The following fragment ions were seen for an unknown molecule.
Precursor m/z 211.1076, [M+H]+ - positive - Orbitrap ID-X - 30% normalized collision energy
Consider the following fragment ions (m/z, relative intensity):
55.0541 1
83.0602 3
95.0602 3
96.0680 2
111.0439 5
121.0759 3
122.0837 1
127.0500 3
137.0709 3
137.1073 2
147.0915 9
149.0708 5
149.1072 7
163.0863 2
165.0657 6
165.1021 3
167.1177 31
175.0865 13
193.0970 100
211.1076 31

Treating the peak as [M+H]+ leaves a neutral of 211.1076 - 1.0073 = 210.1003 Da.
Only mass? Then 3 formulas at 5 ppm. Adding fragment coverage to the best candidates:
C8H16F2N2S +0.5 ppm, 3%
C10H14N2O3 -0.6 ppm, 93%
C5H15ClN6O +3.5 ppm, 1%
With C10H14N2O3, the peak at m/z 193.0970 becomes C10H13N2O2+; with C8H16F2N2S it stays unassigned.
On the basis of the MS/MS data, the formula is C10H14N2O3 (-0.6 ppm; 5 rings and double bonds).
Fragment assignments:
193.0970 C10H13N2O2+, loss of water (H2O)
175.0865 C10H11N2O+, loss of two waters (H4O2)
167.1177 C9H15N2O+, loss of carbon dioxide (CO2)
165.1021 C9H13N2O+, loss of formic acid (or H2O + CO) (CH2O2)
165.0657 C8H9N2O2+, loss of C2H6O
149.1072 C9H13N2+, loss of CH2O3
149.0708 C8H9N2O+, loss of C2H6O2
147.0915 C9H11N2+, loss of CH4O3
111.0439 C6H7O2+, loss of C4H8N2O
Likely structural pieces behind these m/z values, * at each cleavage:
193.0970 *C(=O)C1CCCOC1c1nccn1C
167.1177 *C1CCCOC1c1nccn1C
165.1021 *C1CCCOC1c1nccn1C
165.0657 *CC(C(=O)O)C(*)c1nccn1C
The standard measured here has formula C10H14N2O3 and structure Cn1ccnc1C1OCCCC1C(=O)O.
Other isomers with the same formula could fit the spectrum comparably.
